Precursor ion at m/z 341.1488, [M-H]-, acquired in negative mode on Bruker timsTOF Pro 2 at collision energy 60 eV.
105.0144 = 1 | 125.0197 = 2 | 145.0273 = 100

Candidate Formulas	C17H21F3N2O2 (+1.6 ppm), C14H23ClN6O2 (-3.0 ppm), C14H22N4O6 (+6.3 ppm); 55 CHNOPSFCl formulas within 10 ppm
Formula	C17H21F3N2O2
Precursor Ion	C17H20F3N2O2-
Fragments	145.0273 C7H4F3-
Smiles	CC(C)C(=O)N1CCC(NC(=O)c2ccc(C(F)(F)F)cc2)CC1
